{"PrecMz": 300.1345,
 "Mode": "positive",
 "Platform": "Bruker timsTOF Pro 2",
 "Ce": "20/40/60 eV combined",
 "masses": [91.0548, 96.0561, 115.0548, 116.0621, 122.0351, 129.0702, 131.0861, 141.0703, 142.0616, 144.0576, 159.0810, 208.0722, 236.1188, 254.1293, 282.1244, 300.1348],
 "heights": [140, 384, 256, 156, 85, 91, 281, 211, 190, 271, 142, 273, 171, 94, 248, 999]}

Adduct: [M+H]+
Formula: C16H17N3O3
Groups: carboxylic acid, amide, benzene ring, pyrazole
Smiles: Cc1ccccc1C1CC1C(=O)Nc1ccn(CC(=O)O)n1
